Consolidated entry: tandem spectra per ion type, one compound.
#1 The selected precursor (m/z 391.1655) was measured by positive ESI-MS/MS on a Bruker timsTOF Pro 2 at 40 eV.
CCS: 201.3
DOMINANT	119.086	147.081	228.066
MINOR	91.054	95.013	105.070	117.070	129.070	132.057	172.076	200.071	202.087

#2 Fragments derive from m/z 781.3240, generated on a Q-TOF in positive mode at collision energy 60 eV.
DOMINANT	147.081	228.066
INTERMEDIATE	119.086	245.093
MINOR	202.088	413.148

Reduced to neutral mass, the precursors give 390.1582 from 391.1655 as [M+H]+; 390.1584 from 781.3240 as [2M+H]+.
- Identify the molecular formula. C23H22N2O4
- Label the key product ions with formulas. from the [2M+H]+ precursor, 245.093 C13H13N2O3+; 228.066 C13H10NO3+; 147.081 C10H11O+; 119.086 C9H11+
- Can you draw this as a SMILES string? Cc1ccc(C(=O)NC2CCOc3c(C)cccc32)cc1NC(=O)c1ccco1
